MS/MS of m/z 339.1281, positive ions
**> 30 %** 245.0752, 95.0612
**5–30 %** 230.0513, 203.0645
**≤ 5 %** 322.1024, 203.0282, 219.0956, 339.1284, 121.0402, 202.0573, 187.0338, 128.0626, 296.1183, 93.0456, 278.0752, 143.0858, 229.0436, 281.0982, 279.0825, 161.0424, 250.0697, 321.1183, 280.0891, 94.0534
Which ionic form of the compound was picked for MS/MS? [M+H]+
Neutral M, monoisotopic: 338.1201
Which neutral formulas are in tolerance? C18H18N4OS (+2.0 ppm), C17H20ClFN2O2 (+3.2 ppm), C10H22N6O3S2 (+4.0 ppm); 69 CHNOPSFCl formulas within 10 ppm
Which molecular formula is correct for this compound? C18H18N4OS
Main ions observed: 322.1024 C18H16N3OS+; 245.0752 C13H13N2OS+; 230.0513 C12H10N2OS+; 203.0645 C11H11N2S+; 95.0612 C5H7N2+
Rings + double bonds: 12
Proposed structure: Cc1nnccc1C(=O)Nc1nc(-c2ccccc2)c(C(C)C)s1
Instrument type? Bruker timsTOF Pro 2
Collision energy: 40 eV
CCS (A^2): 188.7
